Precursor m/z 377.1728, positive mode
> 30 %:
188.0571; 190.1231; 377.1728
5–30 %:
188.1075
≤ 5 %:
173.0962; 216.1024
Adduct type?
[M+H]+
Possible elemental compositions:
C14H30FO8P (-1.9 ppm), C20H20N6O2 (+2.0 ppm), C12H25ClN10S (-4.7 ppm); 93 CHNOPSFCl formulas within 10 ppm
What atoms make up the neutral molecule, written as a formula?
C20H20N6O2
Major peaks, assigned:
190.1231 C12H16NO+, 188.1075 C12H14NO+, 188.0571 C8H6N5O+, 173.0962 C12H13O+
Best-matching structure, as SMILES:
COc1ccc2c(c1)C1(CC1)CN(C(=O)Nc1cnn(-c3ncccn3)c1)C2
Which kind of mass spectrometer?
Bruker timsTOF Pro 2
CE:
20 eV
Collision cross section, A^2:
199.8
